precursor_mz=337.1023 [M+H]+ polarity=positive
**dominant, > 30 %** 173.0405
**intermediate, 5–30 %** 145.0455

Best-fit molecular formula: C16H17FN2O3S. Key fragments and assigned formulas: 173.0405 C11H6FO+, 145.0455 C10H6F+. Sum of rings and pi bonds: 9. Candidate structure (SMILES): c1ccc2c(F)ccc(C(=O)N3CCCC(S(N)(=O)=O)C3)c2c1. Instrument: Bruker timsTOF Pro 2. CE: 40 eV. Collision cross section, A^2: 171.2.
